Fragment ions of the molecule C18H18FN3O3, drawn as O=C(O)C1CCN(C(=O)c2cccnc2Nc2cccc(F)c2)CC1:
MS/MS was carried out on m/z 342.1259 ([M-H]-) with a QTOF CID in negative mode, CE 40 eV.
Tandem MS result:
m/z (Th),INTENSITY,Ion
110.0417,3,C6H5FN-
167.0612,3,C11H7N2-
185.0518,9,C11H6FN2-
187.0675,100,C11H8FN2-
298.1375,12,C17H17FN3O-
